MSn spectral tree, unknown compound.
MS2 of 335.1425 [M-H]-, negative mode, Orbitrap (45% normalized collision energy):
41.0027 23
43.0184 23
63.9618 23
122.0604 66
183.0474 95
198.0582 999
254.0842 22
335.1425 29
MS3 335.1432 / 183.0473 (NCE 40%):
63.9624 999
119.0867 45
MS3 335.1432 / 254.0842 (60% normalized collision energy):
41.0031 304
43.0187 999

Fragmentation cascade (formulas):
C17H23N2O3S-, minus C8H12N2O gives C9H11O2S-
C17H23N2O3S-, minus C5H7N gives C12H16NO3S-
formula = C17H24N2O3S
smiles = S(=O)(=O)(NCCC(O)c1cccn1C)c1cc(C)c(C)cc1C
